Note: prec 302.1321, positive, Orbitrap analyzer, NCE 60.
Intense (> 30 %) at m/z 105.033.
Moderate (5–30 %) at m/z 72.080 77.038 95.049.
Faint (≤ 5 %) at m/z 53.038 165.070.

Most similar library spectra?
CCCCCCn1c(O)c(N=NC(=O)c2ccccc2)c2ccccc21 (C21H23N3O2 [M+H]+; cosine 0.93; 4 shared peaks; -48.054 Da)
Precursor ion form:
[M+H]+
So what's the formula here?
C16H19N3OS
